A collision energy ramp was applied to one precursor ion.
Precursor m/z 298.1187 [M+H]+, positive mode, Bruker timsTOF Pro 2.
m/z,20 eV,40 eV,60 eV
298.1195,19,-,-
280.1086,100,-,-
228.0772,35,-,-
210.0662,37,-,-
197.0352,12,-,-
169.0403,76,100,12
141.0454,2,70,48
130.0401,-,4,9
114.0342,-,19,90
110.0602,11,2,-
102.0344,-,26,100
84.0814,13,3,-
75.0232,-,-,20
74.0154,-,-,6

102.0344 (C7H4N+) becomes the base peak at high energy, while 280.1086 (C16H14N3O2+) holds that role at low energy.
formula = C16H15N3O3
name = 3-(3-cyanophenyl)-N-(3-hydroxycyclobutyl)-N-methyl-1,2-oxazole-5-carboxamide
smiles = c1(C#N)cccc(-c2cc(C(=O)N(C)C3CC(O)C3)on2)c1
